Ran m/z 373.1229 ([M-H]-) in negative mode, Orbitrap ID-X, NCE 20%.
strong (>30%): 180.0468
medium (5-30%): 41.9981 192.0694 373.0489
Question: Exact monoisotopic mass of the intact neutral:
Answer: 374.1303
Question: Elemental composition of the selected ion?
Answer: C17H15F2N6O2-
Question: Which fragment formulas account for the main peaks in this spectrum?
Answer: 192.0694 C8H7FN5-; 180.0468 C9H7FNO2-; 41.9981 CNO-
Question: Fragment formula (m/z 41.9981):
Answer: CNO-
Question: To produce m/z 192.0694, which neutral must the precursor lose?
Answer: C9H8FNO2
Question: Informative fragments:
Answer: 41.9981 = cyanate
Question: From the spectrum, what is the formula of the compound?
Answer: C17H16F2N6O2
Question: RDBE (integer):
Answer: 12
Question: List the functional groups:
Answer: alcohol; urea; benzene ring; aryl fluoride
Question: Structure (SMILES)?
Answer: Cc1nnnn1-c1cc(NC(=O)NCC(O)c2ccc(F)cc2)ccc1F
